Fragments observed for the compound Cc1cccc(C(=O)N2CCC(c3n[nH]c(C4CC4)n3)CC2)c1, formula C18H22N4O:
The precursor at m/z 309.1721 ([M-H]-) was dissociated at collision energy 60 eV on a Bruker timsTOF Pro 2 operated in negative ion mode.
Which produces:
# Intense, >30%
147.080 [C10H11O-] 162.103 [C9H12N3-]
# Moderate, 5-30%
132.056 [C7H6N3-] 134.072 [C7H8N3-] 146.072 [C8H8N3-] 160.088 [C9H10N3-] 172.088 [C10H10N3-] 174.104 [C10H12N3-]
# Faint, <5%
91.055 [C7H7-] 133.066 [C9H9O-] 145.064 [C10H9O-] 161.083 [C8H9N4-]
